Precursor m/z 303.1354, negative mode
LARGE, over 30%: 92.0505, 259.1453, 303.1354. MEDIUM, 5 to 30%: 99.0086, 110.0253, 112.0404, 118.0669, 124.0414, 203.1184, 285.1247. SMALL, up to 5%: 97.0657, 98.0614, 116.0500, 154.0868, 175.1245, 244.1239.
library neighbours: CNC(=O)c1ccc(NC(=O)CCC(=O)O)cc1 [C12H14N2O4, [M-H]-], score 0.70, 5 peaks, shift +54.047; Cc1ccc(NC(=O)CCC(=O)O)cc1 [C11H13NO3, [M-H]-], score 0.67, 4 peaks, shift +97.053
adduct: [M-H]-
neutral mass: 304.1423
formula: C16H20N2O4
smiles: O=C(CCC(=O)O)N(C)C1CCCN(c2ccccc2)C1=O
name: 3-[methyl(2-oxo-1-phenylpiperidin-3-yl)carbamoyl]propanoic acid
instrument: Bruker timsTOF Pro 2
collision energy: stepped 20/40/60 eV
ccs: 174.9
